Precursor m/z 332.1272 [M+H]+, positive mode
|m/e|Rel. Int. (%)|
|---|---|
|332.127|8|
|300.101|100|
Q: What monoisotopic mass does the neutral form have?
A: 331.1200
Q: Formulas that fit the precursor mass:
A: C16H18ClN5O (-0.2 ppm), C8H20Cl2FN9 (-1.1 ppm), C19H16F3NO (+4.6 ppm); 29 CHNOPSFCl formulas within 5 ppm
Q: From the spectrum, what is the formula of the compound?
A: C16H18ClN5O
Q: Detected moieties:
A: methoxy, benzene ring, pyrazole, pyrimidine, aryl chloride
Q: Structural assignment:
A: N(CC(C)(OC)c1cccc(Cl)c1)c1ncnc2c1cnn2C
Q: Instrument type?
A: Orbitrap ID-X
Q: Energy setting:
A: NCE 20
